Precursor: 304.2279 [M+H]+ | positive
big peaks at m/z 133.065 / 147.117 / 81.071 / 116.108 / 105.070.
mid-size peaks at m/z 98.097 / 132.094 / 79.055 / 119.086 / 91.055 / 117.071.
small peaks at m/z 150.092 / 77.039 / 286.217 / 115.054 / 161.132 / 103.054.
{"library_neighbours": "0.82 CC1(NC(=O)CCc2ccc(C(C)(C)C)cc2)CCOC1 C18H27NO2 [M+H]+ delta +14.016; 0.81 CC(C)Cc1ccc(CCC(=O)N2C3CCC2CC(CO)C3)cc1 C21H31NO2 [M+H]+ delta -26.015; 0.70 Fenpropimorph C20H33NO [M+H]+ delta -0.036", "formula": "C19H29NO2", "diagnostic_ions": "91.055 = benzyl/tropylium", "smiles": "CC(C)(C)c1ccc(CCC(=O)NC2CCCC2CO)cc1", "name": "3-(4-tert-butylphenyl)-N-[2-(hydroxymethyl)cyclopentyl]propanamide", "instrument": "Bruker timsTOF Pro 2", "collision_energy": "40 eV", "ccs": "174.3"}
